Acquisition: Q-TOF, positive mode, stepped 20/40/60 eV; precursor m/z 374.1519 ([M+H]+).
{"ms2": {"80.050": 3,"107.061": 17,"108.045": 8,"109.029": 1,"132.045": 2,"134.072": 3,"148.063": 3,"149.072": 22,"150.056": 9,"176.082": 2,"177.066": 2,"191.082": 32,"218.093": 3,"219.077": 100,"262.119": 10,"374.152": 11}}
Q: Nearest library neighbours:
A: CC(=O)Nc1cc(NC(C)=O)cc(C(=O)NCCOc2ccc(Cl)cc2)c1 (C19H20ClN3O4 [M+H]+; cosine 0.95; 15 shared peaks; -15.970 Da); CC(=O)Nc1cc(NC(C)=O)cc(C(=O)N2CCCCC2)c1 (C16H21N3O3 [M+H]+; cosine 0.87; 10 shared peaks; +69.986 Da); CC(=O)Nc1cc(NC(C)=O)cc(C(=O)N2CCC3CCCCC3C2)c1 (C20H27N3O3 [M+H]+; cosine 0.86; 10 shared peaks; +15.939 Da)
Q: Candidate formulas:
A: C12H20FN9O2S (+0.4 ppm), C16H27ClF3NOS (-2.1 ppm), C19H20FN3O4 (+2.2 ppm), C14H29ClNO6P (+6.8 ppm); 89 CHNOPSFCl formulas within 10 ppm
Q: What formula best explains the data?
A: C19H20FN3O4
Q: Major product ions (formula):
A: 148.063 C8H8N2O+
Q: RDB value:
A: 11
Q: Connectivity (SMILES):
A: CC(=O)Nc1cc(NC(C)=O)cc(C(=O)NCCOc2ccccc2F)c1
